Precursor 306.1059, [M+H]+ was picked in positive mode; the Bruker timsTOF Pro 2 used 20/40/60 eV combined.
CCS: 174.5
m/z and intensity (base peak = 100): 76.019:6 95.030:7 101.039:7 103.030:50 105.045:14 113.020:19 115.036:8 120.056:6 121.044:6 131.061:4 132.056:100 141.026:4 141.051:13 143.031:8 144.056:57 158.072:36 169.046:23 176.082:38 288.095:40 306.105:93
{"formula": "C15H13F2N3O2", "groups": "alcohol; aniline nitrogen; nitrile; benzene ring; pyridine; aryl fluoride", "smiles": "N#Cc1ccc(NCC(O)COc2ccc(F)c(F)c2)nc1", "name": "6-{[3-(3,4-difluorophenoxy)-2-hydroxypropyl]amino}pyridine-3-carbonitrile"}
